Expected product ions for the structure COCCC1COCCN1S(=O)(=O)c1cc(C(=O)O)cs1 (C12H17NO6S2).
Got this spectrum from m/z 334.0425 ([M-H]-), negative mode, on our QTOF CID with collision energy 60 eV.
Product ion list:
INTERMEDIATE (5–30 %) | 63.9626 [O2S-], 64.9705 [HO2S-]
DOMINANT (> 30 %) | 80.9810 [C4HS-]
